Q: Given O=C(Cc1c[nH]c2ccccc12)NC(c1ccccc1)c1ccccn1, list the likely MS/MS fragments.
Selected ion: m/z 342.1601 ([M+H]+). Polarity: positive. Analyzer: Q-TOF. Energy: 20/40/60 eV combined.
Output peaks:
# large (above 30% of base peak)
167.0733 [C12H9N+] 168.0811 [C12H10N+]
# medium (5-30%)
130.0655 [C9H8N+] 342.1601 [C22H20N3O+]
# small (below 5%)
297.1385
CCS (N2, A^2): 179.7
